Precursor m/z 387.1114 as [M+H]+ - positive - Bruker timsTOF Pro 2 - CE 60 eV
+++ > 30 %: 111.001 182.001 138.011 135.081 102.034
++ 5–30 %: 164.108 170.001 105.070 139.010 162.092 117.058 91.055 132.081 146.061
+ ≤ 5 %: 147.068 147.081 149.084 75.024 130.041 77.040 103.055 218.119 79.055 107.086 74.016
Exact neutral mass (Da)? 386.1033. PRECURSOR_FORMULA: C20H20ClN2O4+. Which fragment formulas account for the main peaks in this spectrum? 182.001 C8H5ClNO2+; 138.011 C7H5ClN+; 135.081 C9H11O+. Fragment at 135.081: C9H11O+. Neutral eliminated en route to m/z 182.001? C12H15NO2. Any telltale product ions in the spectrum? 91.055 = benzyl/tropylium. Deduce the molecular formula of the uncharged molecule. C20H19ClN2O4. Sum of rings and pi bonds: 12. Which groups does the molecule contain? amide, methoxy, benzene ring, aryl chloride. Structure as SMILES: COc1cccc2c1CCN(C(=O)CCn1c(=O)oc3cc(Cl)ccc31)C2.
